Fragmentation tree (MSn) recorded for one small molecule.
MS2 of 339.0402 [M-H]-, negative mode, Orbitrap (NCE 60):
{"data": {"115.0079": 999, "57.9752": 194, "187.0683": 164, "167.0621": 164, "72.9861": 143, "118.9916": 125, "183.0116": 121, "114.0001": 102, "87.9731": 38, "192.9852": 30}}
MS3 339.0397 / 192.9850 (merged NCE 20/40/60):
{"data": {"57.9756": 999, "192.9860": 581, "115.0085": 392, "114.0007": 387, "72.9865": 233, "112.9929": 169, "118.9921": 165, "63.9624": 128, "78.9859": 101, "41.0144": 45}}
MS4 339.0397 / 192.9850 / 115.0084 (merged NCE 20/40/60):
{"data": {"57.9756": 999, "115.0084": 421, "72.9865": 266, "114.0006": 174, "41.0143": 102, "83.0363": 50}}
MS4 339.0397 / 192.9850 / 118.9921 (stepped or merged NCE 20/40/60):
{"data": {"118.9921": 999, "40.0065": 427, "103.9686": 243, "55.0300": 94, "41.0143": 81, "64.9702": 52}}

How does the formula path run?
C10H13F2N4O3S2-, minus C7H8F2O gives C3H5N4O2S2-, minus CH2O2S gives C2H3N4S-
1. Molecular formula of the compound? C10H14F2N4O3S2
2. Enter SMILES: CS(=O)(=O)Nc1nnc(NC(=O)C2CCCC(F)(F)C2)s1
